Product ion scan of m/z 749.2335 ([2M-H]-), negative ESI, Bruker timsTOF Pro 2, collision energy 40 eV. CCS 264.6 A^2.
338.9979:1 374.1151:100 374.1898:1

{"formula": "C21H17N3O4"}
